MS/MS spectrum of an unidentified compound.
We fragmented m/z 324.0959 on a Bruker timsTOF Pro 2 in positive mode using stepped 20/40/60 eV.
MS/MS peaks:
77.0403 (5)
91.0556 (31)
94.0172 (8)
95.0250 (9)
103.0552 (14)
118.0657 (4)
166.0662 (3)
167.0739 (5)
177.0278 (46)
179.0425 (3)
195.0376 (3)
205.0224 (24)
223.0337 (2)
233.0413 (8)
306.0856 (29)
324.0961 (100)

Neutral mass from [M+H-CH3OH]+: 324.0959 + 31.0189 = 355.1148 Da.
Of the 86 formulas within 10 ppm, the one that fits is C16H16F3N3O3 (+1.3 ppm, RDBE 9).
Given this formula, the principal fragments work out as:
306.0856 C15H11F3N3O+, loss of water (H2O)
205.0224 C7H4F3N2O2+, loss of C8H9N
177.0278 C6H4F3N2O+, loss of C9H9NO
Parts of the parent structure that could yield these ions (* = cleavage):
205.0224 *C(=O)c1ccc(OCC(F)(F)F)nn1
177.0278 *c1ccc(OCC(F)(F)F)nn1
Final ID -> COC(CNC(=O)c1ccc(OCC(F)(F)F)nn1)c1ccccc1 | C16H16F3N3O3
